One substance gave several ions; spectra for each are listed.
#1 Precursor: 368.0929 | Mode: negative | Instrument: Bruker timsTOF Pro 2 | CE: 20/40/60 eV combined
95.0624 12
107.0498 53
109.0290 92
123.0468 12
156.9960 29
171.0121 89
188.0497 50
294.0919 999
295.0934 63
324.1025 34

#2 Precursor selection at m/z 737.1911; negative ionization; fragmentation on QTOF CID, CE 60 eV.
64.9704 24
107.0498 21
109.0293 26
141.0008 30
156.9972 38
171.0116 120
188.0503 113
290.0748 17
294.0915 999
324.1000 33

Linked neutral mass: 369.1002 from 368.0929 as [M-H]-; 369.0992 from 737.1911 as [2M-H]-
formula	C15H19N3O6S
fragments	from the [M-H]- precursor, 324.1025 C14H18N3O4S-; 294.0919 C13H16N3O3S-; 188.0497 C6H10N3O2S-; 171.0121 C7H7O3S-; 107.0498 C7H7O-
smiles	c1c(C)nn(C)c1CNS(=O)(=O)c1cc(OC)c(OC)c(C(=O)O)c1
